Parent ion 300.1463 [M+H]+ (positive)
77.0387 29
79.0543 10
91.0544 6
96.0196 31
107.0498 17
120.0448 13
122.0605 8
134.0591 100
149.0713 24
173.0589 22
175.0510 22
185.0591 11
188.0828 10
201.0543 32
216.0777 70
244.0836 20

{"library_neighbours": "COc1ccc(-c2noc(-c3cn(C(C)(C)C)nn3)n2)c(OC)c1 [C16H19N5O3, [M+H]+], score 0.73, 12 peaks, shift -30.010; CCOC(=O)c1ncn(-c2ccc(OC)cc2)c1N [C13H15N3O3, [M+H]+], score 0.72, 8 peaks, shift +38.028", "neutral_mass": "299.1382", "formula": "C15H17N5O2", "fragments": "175.0510 C9H7N2O2+; 149.0713 C8H9N2O+; 77.0387 C6H5+", "smiles": "COc1ccccc1-c1noc(-c2cn(C(C)(C)C)nn2)n1", "instrument": "Bruker timsTOF Pro 2", "collision_energy": "20/40/60 eV combined", "ccs": "170.9"}
